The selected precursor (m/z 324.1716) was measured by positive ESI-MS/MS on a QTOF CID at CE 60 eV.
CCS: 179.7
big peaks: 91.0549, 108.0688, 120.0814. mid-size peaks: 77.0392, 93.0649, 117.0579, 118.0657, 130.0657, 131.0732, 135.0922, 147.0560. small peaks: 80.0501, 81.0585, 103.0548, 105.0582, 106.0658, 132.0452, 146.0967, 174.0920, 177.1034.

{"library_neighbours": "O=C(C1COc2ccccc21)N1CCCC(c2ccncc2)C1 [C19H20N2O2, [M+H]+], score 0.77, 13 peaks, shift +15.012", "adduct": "[M+H]+", "neutral_mass": "323.1634", "candidate_formulas": "C11H23ClFN7O (+2.0 ppm), C17H26NO3P (-2.2 ppm), C19H21N3O2 (+2.9 ppm), C11H26ClN7S (-4.9 ppm); 28 CHNOPSFCl formulas within 10 ppm", "formula": "C19H21N3O2", "fragments": "135.0922 C8H11N2+, 131.0732 C9H9N+, 130.0657 C9H8N+, 120.0814 C8H10N+, 118.0657 C8H8N+, 117.0579 C8H7N+, 108.0688 C6H8N2+, 91.0549 C7H7+", "smiles": "CC(=O)Nc1cccc(NC2CCN(c3ccc(C)cc3)C2=O)c1"}
